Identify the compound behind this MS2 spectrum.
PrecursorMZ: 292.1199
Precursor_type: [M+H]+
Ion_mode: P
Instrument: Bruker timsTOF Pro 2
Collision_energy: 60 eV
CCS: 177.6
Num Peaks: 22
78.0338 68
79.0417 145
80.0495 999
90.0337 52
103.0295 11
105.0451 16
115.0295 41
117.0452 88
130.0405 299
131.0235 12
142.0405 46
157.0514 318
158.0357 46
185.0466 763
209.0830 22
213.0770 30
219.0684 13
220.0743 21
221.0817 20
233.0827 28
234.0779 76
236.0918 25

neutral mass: 291.1120
formula: C16H13N5O
rdbe: 13
smiles: c1c(C#N)ccc2c1nc(NC(=O)c1ccncc1)n2CC
